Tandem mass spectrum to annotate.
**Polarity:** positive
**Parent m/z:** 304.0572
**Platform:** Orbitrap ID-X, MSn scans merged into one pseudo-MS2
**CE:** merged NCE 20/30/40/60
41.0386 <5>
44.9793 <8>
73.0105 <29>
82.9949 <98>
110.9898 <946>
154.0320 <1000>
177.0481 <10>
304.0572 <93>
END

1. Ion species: [M+H]+
2. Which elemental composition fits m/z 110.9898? C5H3OS+
3. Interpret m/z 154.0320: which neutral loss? C7H6N2S
4. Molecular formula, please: C14H13N3OS2
5. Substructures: amide, thiophene, pyrazole
6. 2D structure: O=C(NCCn1ccc(-c2ccsc2)n1)c1ccsc1
